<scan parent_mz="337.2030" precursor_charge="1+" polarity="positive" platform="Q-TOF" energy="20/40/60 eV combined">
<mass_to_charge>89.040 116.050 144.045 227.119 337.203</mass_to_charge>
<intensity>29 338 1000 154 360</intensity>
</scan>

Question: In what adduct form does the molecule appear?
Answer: [M+H]+
Question: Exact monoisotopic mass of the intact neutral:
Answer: 336.1950
Question: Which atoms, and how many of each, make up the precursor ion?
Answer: C20H25N4O+
Question: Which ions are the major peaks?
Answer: 227.119 C14H15N2O+, 144.045 C9H6NO+, 116.050 C8H6N+
Question: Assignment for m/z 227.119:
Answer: C14H15N2O+
Question: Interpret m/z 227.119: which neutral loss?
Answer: C6H10N2
Question: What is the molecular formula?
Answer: C20H24N4O
Question: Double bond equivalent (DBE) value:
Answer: 11
Question: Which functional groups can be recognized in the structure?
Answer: amide, benzene ring, indole, piperidine, imidazole
Question: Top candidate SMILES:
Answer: CC(C)c1nccn1C1CCCN(C(=O)c2ccc3cc[nH]c3c2)C1
